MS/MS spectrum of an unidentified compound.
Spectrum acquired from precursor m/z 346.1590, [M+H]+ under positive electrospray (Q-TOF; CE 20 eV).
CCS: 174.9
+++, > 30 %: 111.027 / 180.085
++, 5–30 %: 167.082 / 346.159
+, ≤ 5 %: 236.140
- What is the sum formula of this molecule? C18H23N3O2S
- Key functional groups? amide; tertiary amine; pyridine; pyrrolidine; thiophene
- Which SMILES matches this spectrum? CC(=O)NCc1cc(OC2CCN(Cc3sccc3C)C2)ccn1
- Chemical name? N-{[4-({1-[(3-methylthiophen-2-yl)methyl]pyrrolidin-3-yl}oxy)pyridin-2-yl]methyl}acetamide
